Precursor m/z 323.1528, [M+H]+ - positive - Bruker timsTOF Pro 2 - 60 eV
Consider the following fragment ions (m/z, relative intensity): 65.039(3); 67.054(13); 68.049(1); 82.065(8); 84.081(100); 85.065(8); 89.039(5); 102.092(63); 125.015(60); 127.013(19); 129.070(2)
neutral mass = 322.1448
diagnostic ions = 125.015 = chlorobenzyl
formula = C17H23ClN2O2
rdbe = 7
smiles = O=C(NC1CCC(c2cccc(Cl)c2)C1)N1CCCC1CO
